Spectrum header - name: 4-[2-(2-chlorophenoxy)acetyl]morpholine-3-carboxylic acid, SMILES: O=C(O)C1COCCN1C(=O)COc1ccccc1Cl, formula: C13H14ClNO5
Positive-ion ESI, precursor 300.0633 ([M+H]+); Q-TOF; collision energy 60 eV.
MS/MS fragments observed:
strong (>30%): 111.0002 [C6H4Cl+]
medium (5-30%): 74.0154 [C6H2+] 75.0234 [C6H3+] 77.0391 [C6H5+] 86.0606 [C4H8NO+] 113.0155 [C6H6Cl+] 139.0064
weak (<5%): 73.0083 [C6H+] 78.0473 [C6H6+] 98.0599 [C5H8NO+] 141.0107 [C7H6ClO+]
